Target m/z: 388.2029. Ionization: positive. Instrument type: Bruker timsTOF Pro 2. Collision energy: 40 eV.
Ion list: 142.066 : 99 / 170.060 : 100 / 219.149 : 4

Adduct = [M+H]+
Formula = C24H25N3O2
Groups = amide; benzene ring; pyridine; piperidine
Smiles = O=C(NCC1CCCN(C(=O)Cc2cccc3cccnc23)C1)c1ccccc1
